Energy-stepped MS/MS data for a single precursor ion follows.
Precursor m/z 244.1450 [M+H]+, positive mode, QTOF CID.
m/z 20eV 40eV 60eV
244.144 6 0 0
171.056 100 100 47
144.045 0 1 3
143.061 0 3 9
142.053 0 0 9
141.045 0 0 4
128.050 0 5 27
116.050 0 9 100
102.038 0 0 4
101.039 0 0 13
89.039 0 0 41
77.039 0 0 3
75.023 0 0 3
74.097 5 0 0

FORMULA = C14H17N3O
SMILES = CCN(CC)C(=O)Nc1cnc2ccccc2c1
